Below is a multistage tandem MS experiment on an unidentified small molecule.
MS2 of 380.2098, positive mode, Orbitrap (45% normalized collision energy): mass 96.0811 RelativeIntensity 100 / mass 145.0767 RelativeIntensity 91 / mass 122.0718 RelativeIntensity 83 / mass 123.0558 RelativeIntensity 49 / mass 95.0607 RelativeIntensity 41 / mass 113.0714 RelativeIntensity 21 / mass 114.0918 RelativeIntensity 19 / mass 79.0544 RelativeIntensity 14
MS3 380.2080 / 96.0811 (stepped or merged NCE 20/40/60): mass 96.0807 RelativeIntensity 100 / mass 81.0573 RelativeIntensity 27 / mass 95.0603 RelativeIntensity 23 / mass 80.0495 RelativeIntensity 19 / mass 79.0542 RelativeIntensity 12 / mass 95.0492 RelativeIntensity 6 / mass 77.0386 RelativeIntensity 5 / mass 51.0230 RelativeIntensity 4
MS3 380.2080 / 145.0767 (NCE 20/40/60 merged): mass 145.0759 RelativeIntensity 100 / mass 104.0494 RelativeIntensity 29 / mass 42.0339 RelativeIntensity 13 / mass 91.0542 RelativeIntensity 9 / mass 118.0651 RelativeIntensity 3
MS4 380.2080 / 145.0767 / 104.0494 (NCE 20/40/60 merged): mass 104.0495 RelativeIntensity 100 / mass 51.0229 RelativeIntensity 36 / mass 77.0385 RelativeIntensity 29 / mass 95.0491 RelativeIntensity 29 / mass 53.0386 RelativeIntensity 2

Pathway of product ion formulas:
C21H26N5O2+, minus C15H16N4O2 gives C6H10N+
C21H26N5O2+, minus C12H17N3O2 gives C9H9N2+, minus C2H3N gives C7H6N+
1. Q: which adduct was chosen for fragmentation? [M+H]+
2. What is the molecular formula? C21H25N5O2
3. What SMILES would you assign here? Cc1cc(CC(=O)NC2CC(Cn3ccnc3-c3ccccc3)CC2O)n[nH]1
